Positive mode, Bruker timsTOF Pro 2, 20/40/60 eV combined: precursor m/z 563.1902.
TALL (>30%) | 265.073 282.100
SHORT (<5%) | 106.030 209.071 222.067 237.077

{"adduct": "[2M+H]+", "formula": "C14H11N5O2", "fragments": "282.100 C14H12N5O2+, 265.073 C14H9N4O2+", "smiles": "NC(=O)c1n[nH]c2ccc(NC(=O)c3cccnc3)cc12"}
